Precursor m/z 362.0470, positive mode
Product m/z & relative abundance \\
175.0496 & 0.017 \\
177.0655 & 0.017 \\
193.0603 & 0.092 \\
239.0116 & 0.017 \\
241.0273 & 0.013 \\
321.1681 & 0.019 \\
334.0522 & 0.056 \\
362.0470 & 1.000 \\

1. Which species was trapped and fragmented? [M+H]+
2. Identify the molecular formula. C12H15N3O6S2
3. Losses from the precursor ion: CO (carbon monoxide) to 334.0522
4. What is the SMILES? O=S(=O)(NCCS(C)(=O)=O)c1ccc(N2C(=O)CCC2=O)nc1
5. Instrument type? Orbitrap ID-X
6. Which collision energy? 20% (normalized)
